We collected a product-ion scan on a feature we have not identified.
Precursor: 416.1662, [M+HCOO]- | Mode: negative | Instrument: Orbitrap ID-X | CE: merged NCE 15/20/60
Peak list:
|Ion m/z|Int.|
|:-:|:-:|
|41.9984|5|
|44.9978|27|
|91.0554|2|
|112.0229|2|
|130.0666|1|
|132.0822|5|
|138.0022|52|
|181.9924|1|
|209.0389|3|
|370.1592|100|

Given [M+HCOO]-, one obtains M = 416.1662 - 44.9982 = 371.1680 Da.
formula_candidates=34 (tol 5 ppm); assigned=C20H25N3O2S; error=+3.4 ppm; rdbe=10
Product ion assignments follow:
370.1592 C20H24N3O2S-, loss of formic acid from the adduct (CH2O2)
138.0022 C6H4NOS-, loss of C15H22N2O3
132.0822 C9H10N-, loss of C12H16N2O4S
41.9984 CNO-, loss of C20H26N2O3S; cyanate
Formula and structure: C20H25N3O2S; CCNC(=O)c1cc(NC(=O)N2CCCC2c2cccc(C)c2)c(C)s1
Stereochemistry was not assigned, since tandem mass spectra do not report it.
